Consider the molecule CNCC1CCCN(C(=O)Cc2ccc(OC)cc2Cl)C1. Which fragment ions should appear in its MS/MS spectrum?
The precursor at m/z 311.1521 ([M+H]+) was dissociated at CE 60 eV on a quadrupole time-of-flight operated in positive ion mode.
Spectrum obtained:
91.0554; 18 [C7H7+] / 98.0974; 8 [C6H12N+] / 105.0344; 2 [C7H5O+] / 112.0084; 8 [C6H5Cl+] / 125.0162; 5 [C7H6Cl+] / 140.0027; 2 [C7H5ClO+] / 155.0263; 100 [C8H8ClO+]
Ion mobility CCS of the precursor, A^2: 170.8
